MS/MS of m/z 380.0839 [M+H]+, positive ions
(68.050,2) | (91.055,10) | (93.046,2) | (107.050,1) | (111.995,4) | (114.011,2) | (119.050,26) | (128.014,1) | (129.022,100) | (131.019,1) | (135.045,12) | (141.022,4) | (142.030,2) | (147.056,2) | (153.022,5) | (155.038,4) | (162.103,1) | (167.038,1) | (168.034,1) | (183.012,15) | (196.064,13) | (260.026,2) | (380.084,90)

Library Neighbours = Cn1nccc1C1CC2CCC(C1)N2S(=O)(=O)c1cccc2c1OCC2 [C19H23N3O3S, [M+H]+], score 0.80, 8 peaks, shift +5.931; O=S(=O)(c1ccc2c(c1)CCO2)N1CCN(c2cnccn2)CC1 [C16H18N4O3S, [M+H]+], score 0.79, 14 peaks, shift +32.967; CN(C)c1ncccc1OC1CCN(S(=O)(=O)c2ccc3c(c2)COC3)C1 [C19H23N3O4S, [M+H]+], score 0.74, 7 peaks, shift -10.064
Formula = C17H18ClN3O3S
Fragments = 196.064 C9H11ClN3+; 183.012 C8H7O3S+; 155.038 C7H8ClN2+; 153.022 C7H6ClN2+; 129.022 C5H6ClN2+; 119.050 C8H7O+; 111.995 C5H3ClN+; 91.055 C7H7+
Diagnostic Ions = 91.055 = benzyl/tropylium
Smiles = O=S(=O)(c1ccc2c(c1)CCO2)N1CCN(c2ncccc2Cl)CC1
Name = 1-(3-chloropyridin-2-yl)-4-(2,3-dihydro-1-benzofuran-5-sulfonyl)piperazine
Instrument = Bruker timsTOF Pro 2
Collision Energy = stepped 20/40/60 eV
Ccs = 183.9
